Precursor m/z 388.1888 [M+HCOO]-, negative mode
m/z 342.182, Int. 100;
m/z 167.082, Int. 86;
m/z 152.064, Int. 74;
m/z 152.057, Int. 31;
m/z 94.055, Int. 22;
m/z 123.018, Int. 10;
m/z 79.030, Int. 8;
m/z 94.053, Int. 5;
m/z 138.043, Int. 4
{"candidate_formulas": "C11H27ClFN7O2 (+2.1 ppm), C19H25N3O3 (+2.9 ppm), C15H29F3NO2P (+5.2 ppm), C19H28ClF2N (+8.1 ppm); 39 CHNOPSFCl formulas within 10 ppm", "formula": "C19H25N3O3", "fragments": "342.182 C19H24N3O3-, 167.082 C8H11N2O2-, 138.043 C6H6N2O2-, 94.055 C5H6N2-, 79.030 C4H3N2-", "smiles": "CCOC(=O)c1cc(NC(=O)NC(C)CCc2ccccc2)cn1C", "instrument": "Bruker timsTOF Pro 2", "collision_energy": "stepped 20/40/60 eV", "ccs": "207.7"}
